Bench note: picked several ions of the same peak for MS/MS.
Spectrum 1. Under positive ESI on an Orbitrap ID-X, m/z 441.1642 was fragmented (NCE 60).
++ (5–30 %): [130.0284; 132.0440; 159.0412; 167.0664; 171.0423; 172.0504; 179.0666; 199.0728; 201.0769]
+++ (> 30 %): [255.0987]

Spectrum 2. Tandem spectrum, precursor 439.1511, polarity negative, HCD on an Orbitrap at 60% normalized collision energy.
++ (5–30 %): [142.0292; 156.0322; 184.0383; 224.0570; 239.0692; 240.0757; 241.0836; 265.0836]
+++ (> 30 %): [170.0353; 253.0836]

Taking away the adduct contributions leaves 440.1569 from 441.1642 as [M+H]+, 440.1584 from 439.1511 as [M-H]-.
What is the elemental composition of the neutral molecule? C22H19F3N6O
Give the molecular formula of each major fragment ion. from the [M+H]+ precursor, 255.0987 C12H11N6O+; 199.0728 C11H10F3+; 179.0666 C11H9F2+; 167.0664 C10H9F2+; 130.0284 C8H4NO+
Molecular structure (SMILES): c1(C(F)(F)F)ccc(C2CCN(c3nnc(-c4n[nH]c(=O)c5ccccc45)n3C)C2)cc1
